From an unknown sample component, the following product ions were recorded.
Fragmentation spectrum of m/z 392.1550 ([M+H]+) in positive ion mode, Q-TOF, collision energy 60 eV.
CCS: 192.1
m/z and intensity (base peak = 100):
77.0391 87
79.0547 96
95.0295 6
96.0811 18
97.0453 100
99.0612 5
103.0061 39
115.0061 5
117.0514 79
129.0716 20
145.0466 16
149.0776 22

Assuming [M+H]+, what neutral mass results? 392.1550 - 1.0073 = 391.1477 Da.
111 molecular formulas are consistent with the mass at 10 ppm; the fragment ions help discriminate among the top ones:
C18H22FN5O2S -0.3 ppm, 100%
C17H24ClF2N3O3 +0.8 ppm, 100%
C15H20F3N5O4 +2.5 ppm, 100%
Tie-break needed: C17H24ClF2N3O3 = C15H20F3N5O4 on fragment coverage. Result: C17H24ClF2N3O3 (+0.8 ppm, RDBE 6).
Fragment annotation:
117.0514 C6H7F2+, loss of C11H18ClN3O3
103.0061 C3H4ClN2+, loss of C14H21F2NO3
97.0453 C6H6F+, loss of C11H19ClFN3O3
79.0547 C6H7+, loss of C11H18ClF2N3O3
77.0391 C6H5+, loss of C11H20ClF2N3O3
Pretty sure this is COC1(C(=O)NC2CC(Cn3cc(Cl)cn3)CC2O)CCC(F)(F)CC1 - formula checks out as C17H24ClF2N3O3.
